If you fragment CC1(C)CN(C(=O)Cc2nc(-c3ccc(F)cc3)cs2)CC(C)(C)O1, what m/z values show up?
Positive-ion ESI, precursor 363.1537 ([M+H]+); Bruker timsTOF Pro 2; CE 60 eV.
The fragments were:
m/z (Th)  rel_int [%]
82.0663  2
109.0456  3
126.1285  5
152.0096  100
165.0180  4
192.0286  17
220.0234  13
CCS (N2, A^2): 191.4
